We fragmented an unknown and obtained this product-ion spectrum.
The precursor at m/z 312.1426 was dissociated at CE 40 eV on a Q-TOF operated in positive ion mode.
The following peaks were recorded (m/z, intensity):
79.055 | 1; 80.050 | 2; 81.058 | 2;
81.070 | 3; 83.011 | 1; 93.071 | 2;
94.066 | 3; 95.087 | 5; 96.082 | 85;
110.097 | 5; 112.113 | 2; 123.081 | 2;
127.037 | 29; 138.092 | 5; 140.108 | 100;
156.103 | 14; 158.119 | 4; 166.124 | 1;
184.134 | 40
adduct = [M+H]+
precursor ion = C13H21F3NO4+
fragments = 184.134 C10H18NO2+; 158.119 C8H16NO2+; 156.103 C8H14NO2+; 140.108 C8H14NO+; 127.037 C4H6F3O+; 110.097 C7H12N+; 96.082 C6H10N+; 95.087 C7H11+
formula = C13H20F3NO4
rdbe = 3
smiles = CC(OCC(F)(F)F)C(=O)N1CCCC(CCC(=O)O)C1
